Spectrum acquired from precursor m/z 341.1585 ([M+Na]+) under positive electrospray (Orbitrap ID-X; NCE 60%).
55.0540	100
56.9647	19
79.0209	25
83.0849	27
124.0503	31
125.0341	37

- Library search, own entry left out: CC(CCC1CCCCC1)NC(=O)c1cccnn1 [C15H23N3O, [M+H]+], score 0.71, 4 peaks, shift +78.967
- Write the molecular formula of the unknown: C16H22N4O3
- Assigned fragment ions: 125.0341 C5H5N2O2+; 124.0503 C5H6N3O+; 55.0540 C4H7+
- Functional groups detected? amide; methoxy; piperidine; pyrrolidine; pyrimidine
- Resolved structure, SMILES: COc1cc(C(=O)N2CCCC(C(=O)N3CCCC3)C2)ncn1
